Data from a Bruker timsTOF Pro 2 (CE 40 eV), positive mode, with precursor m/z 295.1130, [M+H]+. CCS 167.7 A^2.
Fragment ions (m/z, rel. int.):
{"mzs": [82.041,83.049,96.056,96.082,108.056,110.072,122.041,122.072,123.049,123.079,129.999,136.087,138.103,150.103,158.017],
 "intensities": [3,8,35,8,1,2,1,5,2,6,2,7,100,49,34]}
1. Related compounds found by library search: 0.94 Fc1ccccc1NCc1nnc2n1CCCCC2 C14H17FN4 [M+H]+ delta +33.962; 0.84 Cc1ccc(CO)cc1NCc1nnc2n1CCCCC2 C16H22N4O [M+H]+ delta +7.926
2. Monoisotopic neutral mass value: 294.1048
3. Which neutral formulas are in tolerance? C14H16ClFN4 (+3.3 ppm), C22H14O (+4.3 ppm), C11H20ClFN4S (-8.2 ppm); 36 CHNOPSFCl formulas within 10 ppm
4. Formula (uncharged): C14H16ClFN4
5. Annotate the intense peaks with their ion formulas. 158.017 C7H6ClFN+, 150.103 C8H12N3+, 138.103 C7H12N3+, 96.056 C4H6N3+, 83.049 C3H5N3+
6. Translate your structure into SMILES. Fc1ccc(NCc2nnc3n2CCCCC3)cc1Cl
7. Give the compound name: 3-chloro-4-fluoro-N-({5H,6H,7H,8H,9H-[1,2,4]triazolo[4,3-a]azepin-3-yl}methyl)aniline
